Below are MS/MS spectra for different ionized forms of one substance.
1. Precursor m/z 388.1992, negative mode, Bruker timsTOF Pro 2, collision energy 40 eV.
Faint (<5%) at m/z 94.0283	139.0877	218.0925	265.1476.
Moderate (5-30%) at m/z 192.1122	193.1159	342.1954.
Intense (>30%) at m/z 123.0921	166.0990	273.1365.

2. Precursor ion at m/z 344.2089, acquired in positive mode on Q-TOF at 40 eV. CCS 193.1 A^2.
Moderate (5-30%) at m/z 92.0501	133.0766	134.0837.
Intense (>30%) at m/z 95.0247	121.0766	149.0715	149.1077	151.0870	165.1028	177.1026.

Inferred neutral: 343.2010 from 388.1992 as [M+HCOO]-; 343.2016 from 344.2089 as [M+H]+
FORMULA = C18H25N5O2
FRAGMENTS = from the [M+HCOO]- precursor, 342.1954 C18H24N5O2-; 166.0990 C8H12N3O-; 123.0921 C7H11N2-
NAME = 1-(2-methylpropyl)-N-{[2-(morpholin-4-yl)pyridin-3-yl]methyl}-1H-pyrazole-4-carboxamide
SMILES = CC(C)Cn1cc(C(=O)NCc2cccnc2N2CCOCC2)cn1
